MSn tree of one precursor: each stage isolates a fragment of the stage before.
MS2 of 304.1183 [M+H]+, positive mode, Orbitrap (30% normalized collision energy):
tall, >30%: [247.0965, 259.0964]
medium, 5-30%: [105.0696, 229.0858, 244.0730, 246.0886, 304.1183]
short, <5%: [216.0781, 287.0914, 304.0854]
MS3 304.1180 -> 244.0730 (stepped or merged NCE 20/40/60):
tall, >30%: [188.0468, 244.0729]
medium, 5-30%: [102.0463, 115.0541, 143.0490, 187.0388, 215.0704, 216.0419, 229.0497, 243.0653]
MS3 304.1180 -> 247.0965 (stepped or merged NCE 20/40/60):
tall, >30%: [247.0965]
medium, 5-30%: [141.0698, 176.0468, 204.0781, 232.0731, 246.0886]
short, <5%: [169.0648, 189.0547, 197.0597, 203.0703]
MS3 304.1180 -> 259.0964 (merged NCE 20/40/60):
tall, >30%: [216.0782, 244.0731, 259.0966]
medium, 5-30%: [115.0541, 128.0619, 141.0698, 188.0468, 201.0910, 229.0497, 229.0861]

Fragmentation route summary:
C16H18NO5+ -(C2H6NO)-> C14H12O4+
C16H18NO5+ -(C2H3NO)-> C14H15O4+
C16H18NO5+ -(CH3NO)-> C15H15O4+
Best-fit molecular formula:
C16H17NO5
Please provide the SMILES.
COc1ccc2c3c(c(=O)oc2c1OCC(N)=O)CCCC3
